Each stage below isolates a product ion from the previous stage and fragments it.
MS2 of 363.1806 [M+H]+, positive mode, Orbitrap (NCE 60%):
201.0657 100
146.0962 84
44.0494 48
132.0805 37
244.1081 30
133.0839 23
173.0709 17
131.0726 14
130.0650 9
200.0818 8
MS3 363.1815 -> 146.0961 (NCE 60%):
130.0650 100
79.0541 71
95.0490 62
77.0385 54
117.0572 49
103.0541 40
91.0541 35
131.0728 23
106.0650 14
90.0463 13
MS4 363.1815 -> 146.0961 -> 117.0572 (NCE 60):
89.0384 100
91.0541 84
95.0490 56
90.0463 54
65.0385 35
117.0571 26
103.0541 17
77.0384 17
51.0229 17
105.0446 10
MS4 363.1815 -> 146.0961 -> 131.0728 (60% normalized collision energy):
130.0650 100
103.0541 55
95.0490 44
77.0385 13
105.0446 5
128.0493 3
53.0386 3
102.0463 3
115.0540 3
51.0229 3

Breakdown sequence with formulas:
C21H23N4O2+ -(C11H11N3O2)-> C10H12N+ -(C2H5)-> C8H7N+
C21H23N4O2+ -(C11H11N3O2)-> C10H12N+ -(CH3)-> C9H9N+
Which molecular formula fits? C21H22N4O2. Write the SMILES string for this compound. Cn1c(=O)ccc2ccc(NC(=O)NCCN3CCc4ccccc43)cc21.
